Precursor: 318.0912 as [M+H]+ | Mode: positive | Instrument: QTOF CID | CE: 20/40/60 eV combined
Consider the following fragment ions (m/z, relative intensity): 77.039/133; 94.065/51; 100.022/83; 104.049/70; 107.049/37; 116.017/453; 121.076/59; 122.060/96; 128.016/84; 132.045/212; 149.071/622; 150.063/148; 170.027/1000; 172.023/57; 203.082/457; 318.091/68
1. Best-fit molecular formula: C15H15N3O3S
2. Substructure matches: benzene ring, thiazole
3. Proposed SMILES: C(Cn1c(C)csc1=O)c1nc(COc2ccccc2)no1
4. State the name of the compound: 4-methyl-3-{2-[3-(phenoxymethyl)-1,2,4-oxadiazol-5-yl]ethyl}-2,3-dihydro-1,3-thiazol-2-one
